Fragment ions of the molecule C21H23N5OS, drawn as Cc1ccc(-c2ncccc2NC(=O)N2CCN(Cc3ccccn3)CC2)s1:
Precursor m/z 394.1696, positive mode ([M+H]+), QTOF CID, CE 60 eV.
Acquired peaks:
mid-size peaks, 5 to 30%:
84.0686 / 92.0501 / 99.0917 / 133.0404 / 155.0615 / 166.0529 / 173.0301 / 173.0725 / 184.0648 / 185.0697 / 198.0260 / 202.0207
big peaks, over 30%:
135.0919 / 178.1340 / 199.0343 / 217.0425
